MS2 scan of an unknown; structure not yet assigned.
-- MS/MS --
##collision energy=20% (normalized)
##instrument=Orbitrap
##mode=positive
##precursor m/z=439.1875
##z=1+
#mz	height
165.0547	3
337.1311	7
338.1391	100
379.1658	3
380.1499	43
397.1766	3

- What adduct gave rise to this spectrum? [M+H]+
- Mass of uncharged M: 438.1791
- What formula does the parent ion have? C24H27N2O6+
- Give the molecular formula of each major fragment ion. 380.1499 C22H22NO5+, 338.1391 C20H20NO4+, 337.1311 C20H19NO4+, 165.0547 C9H9O3+
- Peak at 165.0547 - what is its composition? C9H9O3+
- If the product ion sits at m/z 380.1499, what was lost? C2H5NO
- What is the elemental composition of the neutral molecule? C24H26N2O6
- Hydrogen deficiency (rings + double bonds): 13
- Class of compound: Organoheterocyclic compounds > Benzodioxoles
- Can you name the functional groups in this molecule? amide; ketone; methoxy; benzene ring
- Please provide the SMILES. COc1cc(CC(=CNC(C)=O)N(CC(=O)Cc2ccccc2)C(C)=O)cc2c1OCO2
- Name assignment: Brasiliamide A
